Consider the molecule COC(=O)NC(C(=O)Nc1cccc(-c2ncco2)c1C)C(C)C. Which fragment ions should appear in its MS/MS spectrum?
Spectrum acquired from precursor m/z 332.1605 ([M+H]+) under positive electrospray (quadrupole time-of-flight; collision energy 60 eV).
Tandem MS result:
175.0870 100.0
132.0686 82.4
160.0636 71.3
120.0811 60.7
98.0605 41.1
146.0840 40.2
130.0655 27.1
71.0733 26.5
145.0761 25.7
106.0656 25.7
70.0658 20.2
86.0970 19.9
Collision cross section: 172.2
